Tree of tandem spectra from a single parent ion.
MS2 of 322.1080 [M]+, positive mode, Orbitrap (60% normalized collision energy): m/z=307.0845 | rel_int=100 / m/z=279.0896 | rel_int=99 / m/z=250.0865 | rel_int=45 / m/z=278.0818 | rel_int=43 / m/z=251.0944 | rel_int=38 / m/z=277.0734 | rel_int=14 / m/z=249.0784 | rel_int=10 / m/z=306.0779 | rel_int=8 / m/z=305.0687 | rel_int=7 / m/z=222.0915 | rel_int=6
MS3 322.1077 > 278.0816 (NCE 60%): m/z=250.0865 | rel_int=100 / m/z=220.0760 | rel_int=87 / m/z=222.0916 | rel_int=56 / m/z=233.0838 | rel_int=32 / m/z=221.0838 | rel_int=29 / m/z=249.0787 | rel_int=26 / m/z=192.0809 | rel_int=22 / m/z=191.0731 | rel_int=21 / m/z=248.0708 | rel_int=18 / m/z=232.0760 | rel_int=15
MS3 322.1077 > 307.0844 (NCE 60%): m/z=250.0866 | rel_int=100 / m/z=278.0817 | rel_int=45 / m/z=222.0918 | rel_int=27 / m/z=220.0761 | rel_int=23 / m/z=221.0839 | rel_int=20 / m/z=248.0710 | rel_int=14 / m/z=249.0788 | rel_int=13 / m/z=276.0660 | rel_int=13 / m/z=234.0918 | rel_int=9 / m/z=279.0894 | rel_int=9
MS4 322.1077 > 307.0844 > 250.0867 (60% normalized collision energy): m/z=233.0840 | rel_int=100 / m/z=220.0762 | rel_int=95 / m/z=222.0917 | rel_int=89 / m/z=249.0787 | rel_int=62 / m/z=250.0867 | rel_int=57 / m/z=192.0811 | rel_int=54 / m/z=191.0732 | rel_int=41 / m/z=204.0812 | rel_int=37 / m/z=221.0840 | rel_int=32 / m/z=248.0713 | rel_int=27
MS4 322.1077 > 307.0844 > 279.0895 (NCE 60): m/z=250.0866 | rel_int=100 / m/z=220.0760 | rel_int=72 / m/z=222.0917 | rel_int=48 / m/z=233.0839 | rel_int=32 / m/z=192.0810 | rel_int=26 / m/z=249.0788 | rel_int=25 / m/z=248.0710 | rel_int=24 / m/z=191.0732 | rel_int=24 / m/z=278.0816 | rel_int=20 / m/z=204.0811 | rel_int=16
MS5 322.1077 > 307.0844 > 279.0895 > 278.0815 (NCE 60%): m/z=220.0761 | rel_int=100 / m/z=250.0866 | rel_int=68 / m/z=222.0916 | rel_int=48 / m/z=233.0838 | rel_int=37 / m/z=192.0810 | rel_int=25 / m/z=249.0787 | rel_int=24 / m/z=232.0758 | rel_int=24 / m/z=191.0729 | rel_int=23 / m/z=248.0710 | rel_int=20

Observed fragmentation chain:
C19H16NO4+ -(C2H4O)-> C17H12NO3+
C19H16NO4+ -(CH3)-> C18H13NO4+ -(C2HO2)-> C16H12NO2+
C19H16NO4+ -(CH3)-> C18H13NO4+ -(CO)-> C17H13NO3+ -(H)-> C17H12NO3+
Neutral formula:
C19H16NO4+
Class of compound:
Alkaloids and derivatives / Protoberberine alkaloids and derivatives
Structure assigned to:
Groenlandicine
Structure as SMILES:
COc1cc2c(cc1O)CC[n+]1cc3c4c(ccc3cc1-2)OCO4
